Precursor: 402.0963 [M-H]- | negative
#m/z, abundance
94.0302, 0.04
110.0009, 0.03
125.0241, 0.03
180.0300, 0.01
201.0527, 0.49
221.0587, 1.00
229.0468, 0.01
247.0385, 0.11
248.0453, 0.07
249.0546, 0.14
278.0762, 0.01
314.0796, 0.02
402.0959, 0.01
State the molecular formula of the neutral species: C21H16F3NO4
Structural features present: ester; amide; methoxy; benzene ring; furan; trifluoromethyl
2D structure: COC(=O)c1ccc(CNC(=O)c2ccccc2-c2ccc(C(F)(F)F)cc2)o1
MS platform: Bruker timsTOF Pro 2
CE: 40 eV
Collision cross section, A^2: 195.0
